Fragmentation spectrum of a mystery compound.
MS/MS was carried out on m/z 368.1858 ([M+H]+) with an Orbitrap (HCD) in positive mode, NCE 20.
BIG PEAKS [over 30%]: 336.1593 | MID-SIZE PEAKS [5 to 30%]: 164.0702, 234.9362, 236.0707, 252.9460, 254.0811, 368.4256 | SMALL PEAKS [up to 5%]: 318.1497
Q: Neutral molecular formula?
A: C22H25NO4
Q: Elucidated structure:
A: COC(=O)c1ccccc1NC(=O)COc1ccc(C2CCCCC2)cc1
